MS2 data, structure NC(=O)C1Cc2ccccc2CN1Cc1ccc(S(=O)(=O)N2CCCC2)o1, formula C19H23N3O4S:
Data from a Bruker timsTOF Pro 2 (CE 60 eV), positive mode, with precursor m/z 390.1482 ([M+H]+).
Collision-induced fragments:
high, > 30 %: 108.045 [C6H6NO+] / 150.092 [C9H12NO+]
mid, 5–30 %: 96.045 [C5H6NO+]
low, ≤ 5 %: 81.034 [C5H5O+] / 122.097 [C8H12N+] / 130.066 [C9H8N+]
